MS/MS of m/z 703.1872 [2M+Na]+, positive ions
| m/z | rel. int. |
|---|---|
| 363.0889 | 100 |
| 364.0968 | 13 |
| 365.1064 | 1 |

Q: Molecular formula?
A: C14H17FN4O3S
Q: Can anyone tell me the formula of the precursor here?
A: C28H34F2N8NaO6S2+
Q: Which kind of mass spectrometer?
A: Bruker timsTOF Pro 2
Q: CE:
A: 20/40/60 eV combined
Q: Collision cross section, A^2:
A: 244.8
